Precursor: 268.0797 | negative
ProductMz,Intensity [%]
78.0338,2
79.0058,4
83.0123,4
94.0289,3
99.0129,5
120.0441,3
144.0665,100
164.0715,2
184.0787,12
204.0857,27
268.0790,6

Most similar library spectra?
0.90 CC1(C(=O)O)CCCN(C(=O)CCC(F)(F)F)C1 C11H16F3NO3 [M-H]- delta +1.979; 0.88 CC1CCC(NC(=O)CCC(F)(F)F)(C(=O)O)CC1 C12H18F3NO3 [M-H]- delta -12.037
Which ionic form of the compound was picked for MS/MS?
[M-H]-
What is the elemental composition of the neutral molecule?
C10H14F3NO4
Note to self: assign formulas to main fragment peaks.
144.0665 C6H10NO3-; 99.0129 C4H2FNO-; 83.0123 C2H2F3-
Structure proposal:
O=C(O)CC1COCCN1C(=O)CCC(F)(F)F
Assigned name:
2-[4-(4,4,4-trifluorobutanoyl)morpholin-3-yl]acetic acid
Which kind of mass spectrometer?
Bruker timsTOF Pro 2
Energy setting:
stepped 20/40/60 eV
Collision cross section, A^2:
173.8
